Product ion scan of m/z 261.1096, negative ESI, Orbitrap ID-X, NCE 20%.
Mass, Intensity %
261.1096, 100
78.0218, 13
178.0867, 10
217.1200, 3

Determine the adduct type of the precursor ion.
[M-H]-
Formulas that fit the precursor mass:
C8H18ClF3N4 (-1.3 ppm), C11H14N6O2 (-3.6 ppm), C13H23ClOS (+4.1 ppm), C12H23O2PS (+4.7 ppm), C11H16F6 (+4.8 ppm); 11 CHNOPSFCl formulas within 5 ppm
Neutral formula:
C11H14N6O2
Major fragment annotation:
217.1200 C10H13N6-
Structure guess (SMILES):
C1CCN(c2ccc3nnnn3n2)CC1CC(=O)O
